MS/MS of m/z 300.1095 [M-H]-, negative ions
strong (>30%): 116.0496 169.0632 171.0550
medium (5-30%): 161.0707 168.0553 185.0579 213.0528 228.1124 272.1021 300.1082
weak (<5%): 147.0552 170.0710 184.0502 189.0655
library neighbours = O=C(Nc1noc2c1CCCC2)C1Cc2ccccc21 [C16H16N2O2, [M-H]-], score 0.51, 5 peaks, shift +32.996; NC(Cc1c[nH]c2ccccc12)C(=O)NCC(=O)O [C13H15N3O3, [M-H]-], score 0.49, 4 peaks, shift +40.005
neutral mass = 301.1175
formula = C14H15N5O3
name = N-(2-METHOXYETHYL)-7-METHYL-4-OXO-4H,5H-[1,2,3]TRIAZOLO[1,5-A]QUINOXALINE-3-CARBOXAMIDE
smiles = COCCNC(=O)c1nnn2c1c(=O)[nH]c1cc(C)ccc12
instrument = Orbitrap ID-X
collision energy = NCE 20/30/60 merged
